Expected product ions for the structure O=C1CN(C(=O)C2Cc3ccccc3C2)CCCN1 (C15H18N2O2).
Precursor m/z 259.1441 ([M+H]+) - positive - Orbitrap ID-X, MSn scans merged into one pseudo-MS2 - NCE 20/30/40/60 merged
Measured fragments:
259.145:14 202.123:12 145.065:3 117.070:100 115.086:87 115.054:83 91.054:38 89.039:18 87.091:23 65.039:13 63.023:12 44.049:22
